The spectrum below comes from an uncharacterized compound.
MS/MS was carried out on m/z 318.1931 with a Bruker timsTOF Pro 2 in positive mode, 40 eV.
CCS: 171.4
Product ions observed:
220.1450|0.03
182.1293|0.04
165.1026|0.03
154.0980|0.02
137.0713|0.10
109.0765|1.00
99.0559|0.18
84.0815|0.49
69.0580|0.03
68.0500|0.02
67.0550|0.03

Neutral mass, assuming [M+H]+: 318.1931 - 1.0073 = 317.1858 Da.
Elemental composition C16H23N5O2 (+2.0 ppm, RDBE 8), picked from 15 formulas within 10 ppm.
Peak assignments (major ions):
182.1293 C9H16N3O+, loss of C7H8N2O
137.0713 C7H9N2O+, loss of C9H15N3O
109.0765 C6H9N2+, loss of C10H15N3O2
99.0559 C4H7N2O+, loss of C12H17N3O
84.0815 C5H10N+, loss of C11H14N4O2
Likely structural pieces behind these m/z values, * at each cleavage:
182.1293 *NC1CCCC1Oc1cnn(C)c1
137.0713 *C(=O)Cc1c(C)n[nH]c1C
109.0765 *Cc1c(C)n[nH]c1C
99.0559 *Oc1cnn(C)c1
Confirmed: Cc1n[nH]c(C)c1CC(=O)NC1CCCC1Oc1cnn(C)c1 (C16H23N5O2).
